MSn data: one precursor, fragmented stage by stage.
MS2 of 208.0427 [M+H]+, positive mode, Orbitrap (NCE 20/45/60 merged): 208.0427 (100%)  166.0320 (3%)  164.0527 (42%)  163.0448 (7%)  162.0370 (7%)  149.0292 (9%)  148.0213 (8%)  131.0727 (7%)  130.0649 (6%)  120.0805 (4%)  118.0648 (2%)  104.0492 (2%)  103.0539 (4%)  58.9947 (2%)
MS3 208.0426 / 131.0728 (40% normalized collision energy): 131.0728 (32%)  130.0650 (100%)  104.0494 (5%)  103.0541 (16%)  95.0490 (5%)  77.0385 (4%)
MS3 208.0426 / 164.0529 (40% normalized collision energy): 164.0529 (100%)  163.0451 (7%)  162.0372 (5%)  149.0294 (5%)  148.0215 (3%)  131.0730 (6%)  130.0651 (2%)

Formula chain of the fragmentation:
C10H10NO2S+, minus CO2 gives C9H10NS+
1. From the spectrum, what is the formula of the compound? C10H9NO2S
2. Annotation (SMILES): Cc1ccnc2sc(C(=O)O)c(C)c12
